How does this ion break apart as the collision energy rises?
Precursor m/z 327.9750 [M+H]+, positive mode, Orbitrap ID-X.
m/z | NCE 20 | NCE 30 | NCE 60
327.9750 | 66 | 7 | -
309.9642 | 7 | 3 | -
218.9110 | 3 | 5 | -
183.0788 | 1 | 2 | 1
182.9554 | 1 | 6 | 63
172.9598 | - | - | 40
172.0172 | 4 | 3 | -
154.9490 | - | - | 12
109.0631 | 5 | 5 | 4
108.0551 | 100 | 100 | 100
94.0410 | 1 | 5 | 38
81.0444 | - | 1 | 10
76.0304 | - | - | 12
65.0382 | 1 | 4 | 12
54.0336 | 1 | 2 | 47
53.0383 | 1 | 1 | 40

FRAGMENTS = 154.9490 C6H4Br+, 108.0551 C5H6N3+, 76.0304 C6H4+
FORMULA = C11H10BrN3O2S
SMILES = O=S(=O)(NCc1cccnn1)c1ccccc1Br
